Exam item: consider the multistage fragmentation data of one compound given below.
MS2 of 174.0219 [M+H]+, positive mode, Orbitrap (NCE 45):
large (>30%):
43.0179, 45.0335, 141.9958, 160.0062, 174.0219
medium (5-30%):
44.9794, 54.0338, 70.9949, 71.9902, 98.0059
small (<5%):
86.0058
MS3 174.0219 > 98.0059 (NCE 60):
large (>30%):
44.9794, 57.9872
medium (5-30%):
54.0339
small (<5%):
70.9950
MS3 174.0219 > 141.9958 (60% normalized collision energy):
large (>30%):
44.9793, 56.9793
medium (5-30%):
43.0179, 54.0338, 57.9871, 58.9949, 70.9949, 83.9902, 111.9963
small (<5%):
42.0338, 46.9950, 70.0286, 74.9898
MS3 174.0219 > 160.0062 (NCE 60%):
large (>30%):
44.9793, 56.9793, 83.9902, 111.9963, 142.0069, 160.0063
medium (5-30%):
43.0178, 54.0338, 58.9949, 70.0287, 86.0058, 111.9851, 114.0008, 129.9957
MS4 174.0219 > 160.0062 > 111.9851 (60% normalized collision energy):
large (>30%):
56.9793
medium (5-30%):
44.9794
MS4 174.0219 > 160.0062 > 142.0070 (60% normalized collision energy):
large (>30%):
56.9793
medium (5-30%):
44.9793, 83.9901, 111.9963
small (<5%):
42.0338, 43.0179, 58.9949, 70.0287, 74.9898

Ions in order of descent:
C6H8NO3S+ -(C2H4O3)-> C4H4NS+
C6H8NO3S+ -(CH4O)-> C5H4NO2S+
C6H8NO3S+ -(CH2)-> C5H6NO3S+ -(CH4O2)-> C4H2NOS+
formula: C6H7NO3S
smiles: COCc1nc(C(=O)O)cs1
